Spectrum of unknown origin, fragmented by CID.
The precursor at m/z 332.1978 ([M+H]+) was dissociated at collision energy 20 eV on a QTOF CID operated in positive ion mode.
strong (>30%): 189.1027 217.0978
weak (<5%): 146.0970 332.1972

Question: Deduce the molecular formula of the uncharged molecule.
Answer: C18H25N3O3
Question: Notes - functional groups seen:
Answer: amide, alcohol, urea, benzene ring, piperidine
Question: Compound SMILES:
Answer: CC1CC(O)CN(C(=O)CN2CCC(c3ccccc3)NC2=O)C1
